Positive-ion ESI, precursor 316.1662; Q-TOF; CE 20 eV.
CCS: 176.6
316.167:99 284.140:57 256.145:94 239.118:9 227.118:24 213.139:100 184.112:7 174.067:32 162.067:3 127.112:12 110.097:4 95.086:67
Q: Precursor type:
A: [M+H]+
Q: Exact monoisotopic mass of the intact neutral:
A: 315.1583
Q: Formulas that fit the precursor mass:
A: C10H27ClN5O2P (-0.5 ppm), C12H24F3N3OS (-0.9 ppm), C17H21N3O3 (+2.0 ppm), C9H26ClN7OS (-6.0 ppm), C10H18FN9O2 (+6.9 ppm); 34 CHNOPSFCl formulas within 10 ppm
Q: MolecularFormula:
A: C17H21N3O3
Q: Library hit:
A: 4-{5-[1-(2-methoxyethyl)cyclopentyl]-1,2,4-oxadiazol-3-yl}benzamide
Q: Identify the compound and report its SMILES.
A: COCCC1(c2nc(-c3ccc(C(N)=O)cc3)no2)CCCC1
